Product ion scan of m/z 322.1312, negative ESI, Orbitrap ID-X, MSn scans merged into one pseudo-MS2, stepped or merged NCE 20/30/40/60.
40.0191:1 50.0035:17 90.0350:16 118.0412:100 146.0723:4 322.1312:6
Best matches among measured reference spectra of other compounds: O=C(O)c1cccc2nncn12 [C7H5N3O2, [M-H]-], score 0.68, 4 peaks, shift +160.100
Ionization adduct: [M-H]-
Suggest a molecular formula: C17H17N5O2
Which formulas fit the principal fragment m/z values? 118.0412 C6H4N3-, 90.0350 C6H4N-, 50.0035 C3N-
Inferred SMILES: COc1cccc(C=NNC(=O)C(C)n2nnc3ccccc32)c1
What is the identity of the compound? 2-(1H-1,2,3-benzotriazol-1-yl)-N'-(3-methoxybenzylidene)propanohydrazide
